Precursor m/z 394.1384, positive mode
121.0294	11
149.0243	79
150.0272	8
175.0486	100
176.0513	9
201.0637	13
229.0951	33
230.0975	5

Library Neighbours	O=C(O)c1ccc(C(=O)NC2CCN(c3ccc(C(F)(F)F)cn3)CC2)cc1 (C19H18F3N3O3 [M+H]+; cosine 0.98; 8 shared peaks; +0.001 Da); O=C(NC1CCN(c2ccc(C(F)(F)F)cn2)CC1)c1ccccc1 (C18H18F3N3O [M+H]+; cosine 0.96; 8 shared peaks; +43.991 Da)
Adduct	[M+H]+
Formula	C19H18F3N3O3
Fragments	229.0951 C11H12F3N2+, 201.0637 C9H8F3N2+, 175.0486 C7H6F3N2+, 149.0243 C8H5O3+
Rdbe	11
Smiles	O=C(O)c1cccc(C(=O)NC2CCN(c3ccc(C(F)(F)F)cn3)CC2)c1
Name	3-({1-[5-(trifluoromethyl)pyridin-2-yl]piperidin-4-yl}carbamoyl)benzoic acid
Instrument	Bruker timsTOF Pro 2
Collision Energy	40 eV
Ccs	192.5
